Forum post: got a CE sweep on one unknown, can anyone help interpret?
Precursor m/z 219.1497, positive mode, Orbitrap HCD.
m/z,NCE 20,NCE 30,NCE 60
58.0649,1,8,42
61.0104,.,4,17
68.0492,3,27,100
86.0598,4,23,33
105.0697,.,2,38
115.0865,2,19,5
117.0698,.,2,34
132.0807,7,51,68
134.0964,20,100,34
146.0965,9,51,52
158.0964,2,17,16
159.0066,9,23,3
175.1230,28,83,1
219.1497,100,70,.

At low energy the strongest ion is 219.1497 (C13H19N2O+), but at high energy 68.0492 (C4H6N+) outgrows it.
{"adduct": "[M+H]+", "fragments": "175.1230 C11H15N2+; 158.0964 C11H12N+; 146.0965 C10H12N+; 134.0964 C9H12N+; 132.0807 C9H10N+; 117.0698 C9H9+; 115.0865 C5H11N2O+; 105.0697 C8H9+", "formula": "C13H18N2O", "smiles": "OC1CNCC1N1CCc2ccccc2C1", "name": "(3~{R},4~{R})-4-(3,4-dihydro-1~{H}-isoquinolin-2-yl)pyrrolidin-3-ol"}
